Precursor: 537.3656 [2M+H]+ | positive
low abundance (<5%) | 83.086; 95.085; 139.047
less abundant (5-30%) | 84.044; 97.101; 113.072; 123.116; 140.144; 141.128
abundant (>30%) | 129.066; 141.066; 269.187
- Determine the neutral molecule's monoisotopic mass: 268.1787
- Which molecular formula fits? C14H24N2O3
- Functional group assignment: amide; lactam
- SMILES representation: CC(C)(C)C1OCCC1CNC(=O)C1CCC(=O)N1
- Which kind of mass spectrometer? Bruker timsTOF Pro 2
- Energy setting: 40 eV
- CCS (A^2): 226.8
